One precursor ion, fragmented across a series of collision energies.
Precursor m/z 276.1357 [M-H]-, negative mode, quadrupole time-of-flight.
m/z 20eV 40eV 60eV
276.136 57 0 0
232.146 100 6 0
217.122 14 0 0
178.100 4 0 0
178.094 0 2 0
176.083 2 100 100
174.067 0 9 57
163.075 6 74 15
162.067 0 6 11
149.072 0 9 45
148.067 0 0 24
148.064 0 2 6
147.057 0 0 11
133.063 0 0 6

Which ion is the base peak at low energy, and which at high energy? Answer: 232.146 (C13H18N3O-) and 176.083 (C9H10N3O-), respectively.
1. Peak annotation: 232.146 C13H18N3O-, 176.083 C9H10N3O-, 174.067 C9H8N3O-, 162.067 C8H8N3O-, 149.072 C8H9N2O-, 147.057 C8H7N2O-
2. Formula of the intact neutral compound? C14H19N3O3
3. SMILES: N1(c2nc(C3CC3)nc(C)c2OC)CCC(C(=O)O)C1
